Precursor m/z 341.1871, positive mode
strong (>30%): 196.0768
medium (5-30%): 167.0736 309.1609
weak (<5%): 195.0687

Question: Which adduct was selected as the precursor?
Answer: [M+H]+
Question: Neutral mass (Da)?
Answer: 340.1787
Question: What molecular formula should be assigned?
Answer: C20H24N2O3
Question: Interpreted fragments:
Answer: 309.1609 C19H21N2O2+; 196.0768 C13H10NO+; 167.0736 C12H9N+
Question: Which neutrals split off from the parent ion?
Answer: CH4O (methanol) to 309.1609
Question: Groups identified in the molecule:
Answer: amide; methoxy; aniline nitrogen; benzene ring
Question: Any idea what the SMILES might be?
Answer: COC1(CNC(=O)c2ccccc2Nc2ccccc2)CCOCC1
Question: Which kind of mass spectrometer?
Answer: Bruker timsTOF Pro 2
Question: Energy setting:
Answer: stepped 20/40/60 eV
Question: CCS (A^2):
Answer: 181.6
